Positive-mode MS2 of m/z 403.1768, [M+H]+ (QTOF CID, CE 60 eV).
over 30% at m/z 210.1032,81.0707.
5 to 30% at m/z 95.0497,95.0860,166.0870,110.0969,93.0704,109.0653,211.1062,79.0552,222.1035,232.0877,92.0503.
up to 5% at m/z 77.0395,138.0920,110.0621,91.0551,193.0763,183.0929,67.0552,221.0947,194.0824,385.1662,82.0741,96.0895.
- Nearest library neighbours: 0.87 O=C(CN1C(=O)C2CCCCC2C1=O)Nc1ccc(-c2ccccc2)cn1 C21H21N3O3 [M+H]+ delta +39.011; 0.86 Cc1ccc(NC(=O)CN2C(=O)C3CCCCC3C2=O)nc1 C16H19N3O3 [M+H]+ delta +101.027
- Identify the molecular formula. C23H22N4O3
- Annotate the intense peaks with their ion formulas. 210.1032 C13H12N3+; 95.0497 C6H7O+; 81.0707 C6H9+
- m/z 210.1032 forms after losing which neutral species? C10H11NO3
- Connectivity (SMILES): O=C(CN1C(=O)C2CCCCC2C1=O)Nc1ccccc1-c1nc2ccccc2[nH]1
- Name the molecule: N-[2-(1H-1,3-benzodiazol-2-yl)phenyl]-2-(1,3-dioxo-octahydro-1H-isoindol-2-yl)acetamide
